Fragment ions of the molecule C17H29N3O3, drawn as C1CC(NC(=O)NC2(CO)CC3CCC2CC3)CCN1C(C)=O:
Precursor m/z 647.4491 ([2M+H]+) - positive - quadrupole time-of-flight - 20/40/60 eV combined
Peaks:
major:
324.229 [C17H30N3O3+], 186.124 [C8H16N3O2+], 169.098 [C8H13N2O2+], 143.119 [C7H15N2O+]
moderate:
156.138 [C9H18NO+], 126.092 [C7H12NO+], 121.102 [C9H13+]
minor:
139.112 [C9H15O+], 84.082 [C5H10N+], 127.086 [C6H11N2O+]
